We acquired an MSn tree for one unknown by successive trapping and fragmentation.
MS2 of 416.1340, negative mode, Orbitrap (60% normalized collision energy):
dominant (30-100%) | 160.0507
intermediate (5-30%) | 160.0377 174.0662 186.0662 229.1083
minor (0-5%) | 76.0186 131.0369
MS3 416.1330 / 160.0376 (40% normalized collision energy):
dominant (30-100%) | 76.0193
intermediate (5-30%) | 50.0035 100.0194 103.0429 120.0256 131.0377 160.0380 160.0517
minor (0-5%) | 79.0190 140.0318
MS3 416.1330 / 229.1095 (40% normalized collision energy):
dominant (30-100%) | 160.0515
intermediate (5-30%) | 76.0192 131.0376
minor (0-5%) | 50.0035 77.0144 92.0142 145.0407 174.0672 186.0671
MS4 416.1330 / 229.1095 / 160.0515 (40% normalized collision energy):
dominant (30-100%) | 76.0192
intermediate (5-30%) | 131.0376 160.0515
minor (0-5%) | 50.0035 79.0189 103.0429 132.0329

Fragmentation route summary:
C20H17F3N5O2-, minus C13H12N4O2 gives C7H5F3N-
C20H17F3N5O2-, minus C8H4F3NO gives C12H13N4O-, minus C4H7N gives C8H6N3O-
1. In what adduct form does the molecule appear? [M-H]-
2. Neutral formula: C20H18F3N5O2
3. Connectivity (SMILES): O=C(Nc1ccc(C(F)(F)F)cc1)N1CCN(c2ccc(-c3ccco3)nn2)CC1
